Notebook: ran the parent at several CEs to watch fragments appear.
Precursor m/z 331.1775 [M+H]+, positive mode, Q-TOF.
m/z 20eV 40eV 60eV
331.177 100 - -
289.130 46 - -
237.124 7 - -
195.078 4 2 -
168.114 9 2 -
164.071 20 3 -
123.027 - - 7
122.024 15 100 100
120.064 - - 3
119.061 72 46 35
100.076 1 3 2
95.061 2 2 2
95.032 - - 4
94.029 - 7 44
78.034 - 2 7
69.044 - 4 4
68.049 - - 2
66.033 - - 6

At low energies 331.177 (C17H23N4O3+) dominates the spectrum; 122.024 (C6H4NO2+) does so at high energies.
{"fragments": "289.130 C14H17N4O3+; 164.071 C9H10NO2+; 122.024 C6H4NO2+; 119.061 C7H7N2+; 94.029 C5H4NO+", "formula": "C17H22N4O3", "smiles": "COC1CC(c2ncc[nH]2)N(C(=O)c2ccc(OC(C)C)nc2)C1", "name": "5-[(4R)-2-(1H-imidazol-2-yl)-4-methoxypyrrolidine-1-carbonyl]-2-(propan-2-yloxy)pyridine"}
